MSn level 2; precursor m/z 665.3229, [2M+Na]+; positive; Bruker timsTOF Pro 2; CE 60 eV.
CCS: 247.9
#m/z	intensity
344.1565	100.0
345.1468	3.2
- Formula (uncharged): C14H22F3N3O2
